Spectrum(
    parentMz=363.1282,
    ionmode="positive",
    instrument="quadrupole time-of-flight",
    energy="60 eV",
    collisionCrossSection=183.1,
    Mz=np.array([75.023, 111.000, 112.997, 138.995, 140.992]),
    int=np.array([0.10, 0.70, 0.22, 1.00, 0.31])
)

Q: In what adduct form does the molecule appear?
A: [M+H]+
Q: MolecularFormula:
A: C19H20ClFN2O2
Q: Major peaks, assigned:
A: 138.995 C7H4ClO+; 111.000 C6H4Cl+; 75.023 C6H3+
Q: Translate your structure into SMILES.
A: O=C(NCC(c1ccc(F)cc1)N1CCOCC1)c1ccccc1Cl
